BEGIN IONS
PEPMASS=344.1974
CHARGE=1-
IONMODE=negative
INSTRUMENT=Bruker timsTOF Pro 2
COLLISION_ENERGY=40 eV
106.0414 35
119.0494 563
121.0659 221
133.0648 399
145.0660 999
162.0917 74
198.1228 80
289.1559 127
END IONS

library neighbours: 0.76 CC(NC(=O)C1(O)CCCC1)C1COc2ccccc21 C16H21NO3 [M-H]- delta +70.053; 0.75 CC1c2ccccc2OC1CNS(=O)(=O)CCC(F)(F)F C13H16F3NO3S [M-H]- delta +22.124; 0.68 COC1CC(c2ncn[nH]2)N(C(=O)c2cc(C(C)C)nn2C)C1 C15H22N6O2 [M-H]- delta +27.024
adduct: [M-H]-
formula: C19H27N3O3
fragments: 145.0660 C10H9O-, 133.0648 C9H9O-, 119.0494 C8H7O-
rdbe: 8
smiles: CC(NC(=O)C1CCN(C(=O)N(C)C)CC1)C1COc2ccccc21
